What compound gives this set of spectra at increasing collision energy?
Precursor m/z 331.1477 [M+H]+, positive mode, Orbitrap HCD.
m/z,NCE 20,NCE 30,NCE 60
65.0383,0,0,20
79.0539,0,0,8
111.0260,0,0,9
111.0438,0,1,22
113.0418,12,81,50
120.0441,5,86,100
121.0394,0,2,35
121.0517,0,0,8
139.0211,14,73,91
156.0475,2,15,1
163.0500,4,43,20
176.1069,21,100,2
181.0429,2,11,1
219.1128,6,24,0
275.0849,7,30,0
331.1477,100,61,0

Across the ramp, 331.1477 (C18H23N2O2S+) is the base peak at the low end and 120.0441 (C7H6NO+) at the high end.
Propose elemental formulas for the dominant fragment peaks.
275.0849 C14H15N2O2S+, 219.1128 C12H15N2O2+, 181.0429 C8H9N2OS+, 176.1069 C11H14NO+, 163.0500 C8H7N2O2+, 156.0475 C7H10NOS+, 139.0211 C7H7OS+, 120.0441 C7H6NO+
Suggest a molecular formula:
C18H22N2O2S
Can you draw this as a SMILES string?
Cc1scc(C(=O)NN=Cc2ccc(OCC(C)C)cc2)c1C
